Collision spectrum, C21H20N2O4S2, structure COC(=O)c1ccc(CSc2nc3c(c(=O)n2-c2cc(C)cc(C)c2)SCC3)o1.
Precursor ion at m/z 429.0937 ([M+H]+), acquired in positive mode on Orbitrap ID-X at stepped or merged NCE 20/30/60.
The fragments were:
Large: 139.0386 [C7H7O3+] / 111.0437 [C6H7O2+]
Medium: 79.0175 [C5H3O+] / 429.0938 [C21H21N2O4S2+] / 397.0676 [C20H17N2O3S2+] / 83.0488 [C5H7O+]
Small: 81.0331 [C5H5O+] / 271.0901 [C15H15N2OS+]
